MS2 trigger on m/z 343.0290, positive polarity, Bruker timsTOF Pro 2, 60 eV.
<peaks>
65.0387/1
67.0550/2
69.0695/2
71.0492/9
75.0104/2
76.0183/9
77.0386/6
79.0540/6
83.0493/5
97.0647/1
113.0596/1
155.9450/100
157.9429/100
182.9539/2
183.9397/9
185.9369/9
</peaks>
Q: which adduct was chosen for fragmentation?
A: [M+H]+
Q: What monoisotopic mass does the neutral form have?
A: 342.0215
Q: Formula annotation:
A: C13H15BrN2O4
Q: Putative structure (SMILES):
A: O=C(O)CC1(NC(=O)c2ccc(Br)cn2)CCOCC1
